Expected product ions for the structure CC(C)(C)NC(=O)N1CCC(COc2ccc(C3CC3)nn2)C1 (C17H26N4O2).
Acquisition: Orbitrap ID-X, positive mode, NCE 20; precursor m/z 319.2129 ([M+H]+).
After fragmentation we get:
84.0806 19 C5H10N+
127.0864 21 C6H11N2O+
183.1493 100 C10H19N2O+
220.1449 4 C12H18N3O+
319.2135 2 C17H27N4O2+
